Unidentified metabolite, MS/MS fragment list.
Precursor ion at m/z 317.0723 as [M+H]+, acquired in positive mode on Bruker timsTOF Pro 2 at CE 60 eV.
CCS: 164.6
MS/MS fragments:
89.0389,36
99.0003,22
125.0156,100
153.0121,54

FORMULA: C13H17ClN2O3S
SMILES: Cc1ccc(C(=O)N2CCCC(S(N)(=O)=O)C2)c(Cl)c1
NAME: 1-(2-chloro-4-methylbenzoyl)piperidine-3-sulfonamide
